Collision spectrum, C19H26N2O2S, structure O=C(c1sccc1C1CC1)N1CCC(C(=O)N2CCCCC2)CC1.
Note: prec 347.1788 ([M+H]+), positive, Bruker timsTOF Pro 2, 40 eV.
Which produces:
peaks <- data.frame(mz = c(79.054, 112.076, 123.027, 151.022, 223.145),
  intensity = c(4, 10, 100, 47, 5),
  annotation = c("C6H7+", "C6H10NO+", "C7H7S+", "C8H7OS+", "C12H19N2O2+"))
Ion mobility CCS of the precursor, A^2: 183.5
